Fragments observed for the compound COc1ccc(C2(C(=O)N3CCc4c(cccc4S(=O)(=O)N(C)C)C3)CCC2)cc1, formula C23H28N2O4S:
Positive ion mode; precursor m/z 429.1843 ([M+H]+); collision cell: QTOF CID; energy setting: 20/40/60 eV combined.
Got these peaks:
          MZ       Height          ion
      91.055            6        C7H7+
     117.070            3        C9H9+
     121.066            3       C8H9O+
     133.066           13       C9H9O+
     135.081           13      C9H11O+
     147.081           44     C10H11O+
     161.097           12     C11H13O+
     189.092           13    C12H13O2+
     239.086            7
     373.159            4 C20H25N2O3S+
     401.157            6 C21H25N2O4S+
     429.186          100 C23H29N2O4S+
